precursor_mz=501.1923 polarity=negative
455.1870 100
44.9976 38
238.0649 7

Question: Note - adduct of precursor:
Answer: [M+HCOO]-
Question: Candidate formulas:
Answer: C22H28N6O3S (-0.6 ppm), C16H33ClF4N4O2S (-1.7 ppm), C13H28F4N6O7 (-3.2 ppm); 103 CHNOPSFCl formulas within 5 ppm
Question: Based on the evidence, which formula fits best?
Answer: C22H28N6O3S
Question: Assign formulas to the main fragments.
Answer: 455.1870 C22H27N6O3S-, 238.0649 C10H12N3O2S-
Question: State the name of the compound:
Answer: 1-{[1-(BUTAN-2-YL)-1H-1,2,3-BENZOTRIAZOL-5-YL]SULFONYL}-N-[(PYRIDIN-3-YL)METHYL]PIPERIDINE-4-CARBOXAMIDE
Question: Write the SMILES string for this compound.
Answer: CCC(C)n1nnc2cc(S(=O)(=O)N3CCC(C(=O)NCc4cccnc4)CC3)ccc21
Question: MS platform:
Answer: Orbitrap ID-X
Question: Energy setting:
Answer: NCE 20%
